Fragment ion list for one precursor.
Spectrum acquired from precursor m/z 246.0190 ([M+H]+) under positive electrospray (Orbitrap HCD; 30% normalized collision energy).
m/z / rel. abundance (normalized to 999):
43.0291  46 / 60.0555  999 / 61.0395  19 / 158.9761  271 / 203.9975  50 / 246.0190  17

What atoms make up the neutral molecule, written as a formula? C9H9Cl2N3O. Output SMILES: Clc1cccc(Cl)c1CC(=O)N=C(N)N. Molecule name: guanfacine.
